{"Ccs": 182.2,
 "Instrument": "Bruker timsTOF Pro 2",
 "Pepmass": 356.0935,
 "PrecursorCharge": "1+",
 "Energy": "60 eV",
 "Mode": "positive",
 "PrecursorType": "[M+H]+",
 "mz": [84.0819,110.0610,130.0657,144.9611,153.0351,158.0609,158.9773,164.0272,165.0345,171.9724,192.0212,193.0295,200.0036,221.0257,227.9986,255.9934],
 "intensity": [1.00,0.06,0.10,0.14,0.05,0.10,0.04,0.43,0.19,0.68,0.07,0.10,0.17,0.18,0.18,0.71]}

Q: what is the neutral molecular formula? C16H19Cl2N3O2. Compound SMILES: c1(Cl)ccc(Cl)c(N2CCC(C(=O)N3CCCC(N)C3)C2=O)c1. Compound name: 3-(3-aminopiperidine-1-carbonyl)-1-(2,5-dichlorophenyl)pyrrolidin-2-one.
